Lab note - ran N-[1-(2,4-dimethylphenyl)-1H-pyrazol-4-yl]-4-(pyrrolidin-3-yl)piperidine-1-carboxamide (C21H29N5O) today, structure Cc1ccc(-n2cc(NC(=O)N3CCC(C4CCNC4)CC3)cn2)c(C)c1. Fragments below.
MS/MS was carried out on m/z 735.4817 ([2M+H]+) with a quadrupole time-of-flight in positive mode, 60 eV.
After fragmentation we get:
S (above 30% of base peak): 155.1553 [C9H19N2+]	181.1349 [C10H17N2O+]	214.0983 [C12H12N3O+]
M (5-30%): 138.1297	215.0944 [C11H11N4O+]
